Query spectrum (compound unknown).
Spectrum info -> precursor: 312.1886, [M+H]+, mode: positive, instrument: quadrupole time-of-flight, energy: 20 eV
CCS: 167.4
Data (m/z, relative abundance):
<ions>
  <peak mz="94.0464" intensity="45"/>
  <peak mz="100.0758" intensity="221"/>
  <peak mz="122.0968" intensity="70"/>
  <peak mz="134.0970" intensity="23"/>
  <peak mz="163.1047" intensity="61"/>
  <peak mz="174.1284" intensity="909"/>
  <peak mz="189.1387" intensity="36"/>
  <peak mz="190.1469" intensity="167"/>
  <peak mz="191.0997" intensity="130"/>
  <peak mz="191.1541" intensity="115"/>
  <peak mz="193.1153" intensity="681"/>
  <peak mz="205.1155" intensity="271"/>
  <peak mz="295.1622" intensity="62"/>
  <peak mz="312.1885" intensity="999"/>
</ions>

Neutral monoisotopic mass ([M+H]+): 312.1886 - 1.0073 = 311.1813 Da
18 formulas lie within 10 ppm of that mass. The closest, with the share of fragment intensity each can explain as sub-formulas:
C18H27ClFN -0.9 ppm, 77%
C16H23F2N3O +1.3 ppm, 100%
C11H21N9O2 -1.6 ppm, 54%
m/z 100.0758 is explained by C16H23F2N3O as C5H10NO+; no subformula of C18H27ClFN matches it.
Taking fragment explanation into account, C16H23F2N3O ranks highest (+1.3 ppm; RDBE 6).
Can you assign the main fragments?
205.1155 C9H15F2N2O+, loss of C7H9N
193.1153 C8H15F2N2O+, loss of C8H9N
191.1541 C12H19N2+, loss of C4H5F2NO
191.0997 C8H13F2N2O+, loss of C8H11N
190.1469 C12H18N2+, loss of C4H6F2NO
122.0968 C8H12N+, loss of C8H12F2N2O
100.0758 C5H10NO+, loss of C11H14F2N2
Give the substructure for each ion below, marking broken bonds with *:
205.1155 *CC(CC)N(C*)C(=O)C(N)CC(F)F
191.1541 *N1Cc2ccccc2N(C)CC1CC
190.1469 *N1Cc2ccccc2N(C)CC1CC
Formula C16H23F2N3O - structure CCC1CN(C)c2ccccc2CN1C(=O)C(N)CC(F)F.
